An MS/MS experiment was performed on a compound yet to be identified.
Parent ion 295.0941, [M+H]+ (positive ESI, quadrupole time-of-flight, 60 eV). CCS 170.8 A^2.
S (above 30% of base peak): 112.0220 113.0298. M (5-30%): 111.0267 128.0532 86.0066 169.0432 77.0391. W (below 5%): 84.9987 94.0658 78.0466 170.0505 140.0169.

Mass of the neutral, [M+H]+ basis: 295.0941 - 1.0073 = 294.0868 Da
Mass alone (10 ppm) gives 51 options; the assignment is C14H18N2OS2, error +2.6 ppm, RDBE 7.
Here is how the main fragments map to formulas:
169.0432 C7H9N2OS+, loss of C7H10S
128.0532 C6H10NS+, loss of C8H9NOS
113.0298 C5H7NS+, loss of C9H12NOS
112.0220 C5H6NS+, loss of C9H13NOS
111.0267 C6H7S+, loss of C8H12N2OS
86.0066 C3H4NS+, loss of C11H15NOS
84.9987 C3H3NS+, loss of C11H16NOS
Fragment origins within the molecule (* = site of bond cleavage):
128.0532 *c1cnc(C(C)C)s1
111.0267 *C(C)c1cccs1
86.0066 *c1cnc(*)s1
84.9987 *c1cnc(*)s1
Final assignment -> N-methyl-2-(propan-2-yl)-N-[1-(thiophen-2-yl)ethyl]-1,3-thiazole-5-carboxamide, C14H18N2OS2, CC(C)c1ncc(C(=O)N(C)C(C)c2cccs2)s1
